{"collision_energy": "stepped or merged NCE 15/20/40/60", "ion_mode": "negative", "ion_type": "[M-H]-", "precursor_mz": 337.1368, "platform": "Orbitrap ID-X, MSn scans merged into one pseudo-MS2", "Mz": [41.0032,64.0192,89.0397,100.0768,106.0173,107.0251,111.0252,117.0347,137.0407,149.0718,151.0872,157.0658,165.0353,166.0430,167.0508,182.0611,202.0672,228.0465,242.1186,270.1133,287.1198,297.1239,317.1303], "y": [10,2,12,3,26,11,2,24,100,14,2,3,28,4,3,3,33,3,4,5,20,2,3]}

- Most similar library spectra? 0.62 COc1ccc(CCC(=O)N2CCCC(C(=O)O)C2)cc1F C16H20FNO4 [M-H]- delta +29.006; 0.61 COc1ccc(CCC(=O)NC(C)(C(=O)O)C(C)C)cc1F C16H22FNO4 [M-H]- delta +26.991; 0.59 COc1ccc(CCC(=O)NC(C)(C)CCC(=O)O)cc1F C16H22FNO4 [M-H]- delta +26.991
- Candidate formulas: C17H20F2N2O3 (-0.4 ppm), C14H24ClF5O (+1.5 ppm), C13H24F5O2P (+2.0 ppm); 29 CHNOPSFCl formulas within 5 ppm
- Based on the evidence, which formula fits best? C17H20F2N2O3
- Fragment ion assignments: 287.1198 C16H16FN2O2-; 228.0465 C13H7FNO2-; 202.0672 C12H9FNO-; 149.0718 C8H9N2O-; 137.0407 C8H6FO-; 107.0251 C5H3N2O-; 106.0173 C5H2N2O-; 41.0032 C2HO-
- Give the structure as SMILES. CC(C)N1C(=O)CCC1C(=O)NC1(c2c(F)cccc2F)COC1
